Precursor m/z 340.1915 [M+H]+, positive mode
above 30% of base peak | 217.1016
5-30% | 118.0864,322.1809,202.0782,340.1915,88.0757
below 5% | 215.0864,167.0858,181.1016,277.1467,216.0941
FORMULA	C21H25NO3
FRAGMENTS	322.1809 C21H24NO2+; 217.1016 C17H13+; 202.0782 C16H10+; 118.0864 C5H12NO2+; 88.0757 C4H10NO+
SMILES	OCCN(CC#CCC(O)(c1ccccc1)c1ccccc1)CCO
INSTRUMENT	Orbitrap ID-X
COLLISION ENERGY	NCE 20
